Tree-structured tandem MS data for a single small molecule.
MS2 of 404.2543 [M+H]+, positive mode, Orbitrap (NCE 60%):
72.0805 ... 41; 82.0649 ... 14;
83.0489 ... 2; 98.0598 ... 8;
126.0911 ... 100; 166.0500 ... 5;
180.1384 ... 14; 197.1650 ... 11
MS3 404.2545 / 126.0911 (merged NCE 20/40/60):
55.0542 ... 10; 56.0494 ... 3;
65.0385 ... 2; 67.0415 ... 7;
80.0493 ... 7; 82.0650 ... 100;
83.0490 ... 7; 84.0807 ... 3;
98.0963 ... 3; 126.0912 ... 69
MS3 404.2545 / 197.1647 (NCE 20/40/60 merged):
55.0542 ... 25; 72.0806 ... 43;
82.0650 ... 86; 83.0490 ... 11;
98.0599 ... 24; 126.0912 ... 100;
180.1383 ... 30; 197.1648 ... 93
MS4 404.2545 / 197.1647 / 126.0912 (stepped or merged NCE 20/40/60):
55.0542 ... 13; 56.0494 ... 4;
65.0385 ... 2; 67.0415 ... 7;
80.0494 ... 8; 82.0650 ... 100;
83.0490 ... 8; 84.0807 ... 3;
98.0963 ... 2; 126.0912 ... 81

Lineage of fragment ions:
C22H34N3O4+, minus C15H22N2O3 gives C7H12NO+
C22H34N3O4+, minus C11H13NO3 gives C11H21N2O+, minus C4H9N gives C7H12NO+
FORMULA	C22H33N3O4
SMILES	Cc1[nH]c(C(=O)N2CCC(CC(=O)N3CCCC3)CC2)c(C)c1C(=O)OC(C)C
NAME	PROPAN-2-YL 2,4-DIMETHYL-5-{4-[2-OXO-2-(PYRROLIDIN-1-YL)ETHYL]PIPERIDINE-1-CARBONYL}-1H-PYRROLE-3-CARBOXYLATE
